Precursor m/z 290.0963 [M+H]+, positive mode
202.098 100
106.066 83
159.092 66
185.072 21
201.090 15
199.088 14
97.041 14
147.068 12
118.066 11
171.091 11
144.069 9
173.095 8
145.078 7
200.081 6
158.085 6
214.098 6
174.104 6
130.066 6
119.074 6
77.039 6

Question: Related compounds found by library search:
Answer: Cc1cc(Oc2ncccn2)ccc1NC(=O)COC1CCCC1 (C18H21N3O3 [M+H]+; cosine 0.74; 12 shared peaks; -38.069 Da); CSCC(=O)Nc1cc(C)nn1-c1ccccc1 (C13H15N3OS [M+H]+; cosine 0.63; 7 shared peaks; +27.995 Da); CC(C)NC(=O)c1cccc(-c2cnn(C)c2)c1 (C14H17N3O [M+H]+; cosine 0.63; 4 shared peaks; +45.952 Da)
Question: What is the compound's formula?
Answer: C14H15N3O2S
Question: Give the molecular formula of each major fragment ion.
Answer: 202.098 C11H12N3O+, 185.072 C11H9N2O+, 159.092 C10H11N2+, 147.068 C9H9NO+, 144.069 C9H8N2+, 118.066 C8H8N+, 106.066 C7H8N+, 97.041 C4H5N2O+
Question: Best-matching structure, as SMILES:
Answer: O(c1ccc(NC(=O)CSC)c(C)c1)c1ncccn1
Question: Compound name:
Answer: N-[2-methyl-4-(pyrimidin-2-yloxy)phenyl]-2-(methylsulfanyl)acetamide
Question: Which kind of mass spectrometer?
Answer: Bruker timsTOF Pro 2
Question: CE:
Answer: 40 eV
Question: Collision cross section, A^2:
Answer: 175.6
